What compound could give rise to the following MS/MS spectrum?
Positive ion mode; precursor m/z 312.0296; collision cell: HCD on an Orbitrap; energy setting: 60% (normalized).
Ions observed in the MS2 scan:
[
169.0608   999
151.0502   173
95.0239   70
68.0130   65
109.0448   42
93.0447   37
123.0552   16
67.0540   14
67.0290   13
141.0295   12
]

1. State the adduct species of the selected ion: [M+H]+
2. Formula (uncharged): C13H11Cl2N3O2
3. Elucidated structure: O=C(Nc1ccc(Cl)cc1Cl)c1cc2n(n1)CCCO2
